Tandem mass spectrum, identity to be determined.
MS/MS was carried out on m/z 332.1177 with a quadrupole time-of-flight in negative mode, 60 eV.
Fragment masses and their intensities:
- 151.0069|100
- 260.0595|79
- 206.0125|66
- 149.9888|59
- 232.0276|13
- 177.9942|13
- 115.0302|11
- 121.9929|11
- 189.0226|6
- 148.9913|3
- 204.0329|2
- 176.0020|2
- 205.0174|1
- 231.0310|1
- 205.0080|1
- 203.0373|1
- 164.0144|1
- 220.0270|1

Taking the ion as [M-H]-, the neutral mass is 332.1177 + 1.0073 = 333.1250 Da.
Exam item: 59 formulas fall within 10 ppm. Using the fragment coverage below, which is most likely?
C17H20ClN3O2 +1.7 ppm, 100%
C16H20N3O3P +2.2 ppm, 100%
C13H18F3N5S +4.4 ppm, 98%
Equally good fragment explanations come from C17H20ClN3O2 and C16H20N3O3P. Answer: C17H20ClN3O2, with +1.7 ppm error and RDBE 9.
My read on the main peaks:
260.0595 C13H11ClN3O-, loss of C4H8O
232.0276 C11H7ClN3O-, loss of C6H12O
206.0125 C9H5ClN3O-, loss of C8H14O
177.9942 C8H3ClN2O-, loss of C9H16NO
151.0069 C7H4ClN2-, loss of C10H15NO2
115.0302 C7H3N2-, loss of C10H16ClNO2
Taken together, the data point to C1CN(C(=O)c2n[nH]c3ccc(Cl)cc23)CCC1OC1CCC1 (C17H20ClN3O2).
